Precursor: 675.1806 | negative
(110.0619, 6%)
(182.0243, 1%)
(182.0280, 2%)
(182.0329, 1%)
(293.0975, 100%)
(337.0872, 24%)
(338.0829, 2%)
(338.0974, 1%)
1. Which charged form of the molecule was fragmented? [2M-H]-
2. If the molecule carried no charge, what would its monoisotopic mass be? 338.0936
3. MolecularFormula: C15H18N2O5S
4. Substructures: carboxylic acid, amide, sulfonamide, benzene ring, piperazine
5. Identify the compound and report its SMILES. O=C(O)C1(C(=O)N2CCN(S(=O)(=O)c3ccccc3)CC2)CC1
6. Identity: 1-[4-(benzenesulfonyl)piperazine-1-carbonyl]cyclopropane-1-carboxylic acid
7. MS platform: Bruker timsTOF Pro 2
8. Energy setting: 40 eV
9. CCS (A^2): 235.7
